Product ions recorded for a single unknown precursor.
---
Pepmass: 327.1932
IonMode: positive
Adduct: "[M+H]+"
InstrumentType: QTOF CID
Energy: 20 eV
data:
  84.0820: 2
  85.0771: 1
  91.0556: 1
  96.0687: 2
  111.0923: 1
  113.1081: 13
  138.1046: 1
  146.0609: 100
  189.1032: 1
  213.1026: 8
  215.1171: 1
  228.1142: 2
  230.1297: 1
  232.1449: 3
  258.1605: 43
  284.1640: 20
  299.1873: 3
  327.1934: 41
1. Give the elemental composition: C17H22N6O
2. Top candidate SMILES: COc1ccc(CN2CC(N(C)C)C(n3ccnn3)C2)cc1C#N
